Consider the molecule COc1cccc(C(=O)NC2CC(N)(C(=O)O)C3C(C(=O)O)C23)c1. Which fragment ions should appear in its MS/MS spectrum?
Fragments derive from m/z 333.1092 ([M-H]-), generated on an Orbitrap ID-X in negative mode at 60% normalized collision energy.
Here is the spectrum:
41.998 100
92.050 6
94.066 6
120.045 7
138.055 13
150.056 8
